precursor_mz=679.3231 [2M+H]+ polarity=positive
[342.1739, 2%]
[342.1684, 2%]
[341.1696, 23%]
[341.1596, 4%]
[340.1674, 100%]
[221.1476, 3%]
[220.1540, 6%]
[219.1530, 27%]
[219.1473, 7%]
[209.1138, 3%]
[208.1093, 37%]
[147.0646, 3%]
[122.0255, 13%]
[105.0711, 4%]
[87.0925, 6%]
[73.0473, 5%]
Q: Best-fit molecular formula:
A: C19H21N3O3
Q: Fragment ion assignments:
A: 340.1674 C19H22N3O3+, 219.1473 C13H19N2O+, 208.1093 C10H14N3O2+, 122.0255 C6H4NO2+, 105.0711 C8H9+, 87.0925 C4H11N2+
Q: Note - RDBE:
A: 11
Q: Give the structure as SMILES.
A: Cc1cccc(CC(=O)N2CCN(C(=O)c3ccc(=O)[nH]c3)CC2)c1
Q: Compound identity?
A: 5-{4-[2-(3-methylphenyl)acetyl]piperazine-1-carbonyl}-1,2-dihydropyridin-2-one
Q: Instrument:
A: Bruker timsTOF Pro 2
Q: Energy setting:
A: 20/40/60 eV combined
Q: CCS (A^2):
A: 241.4
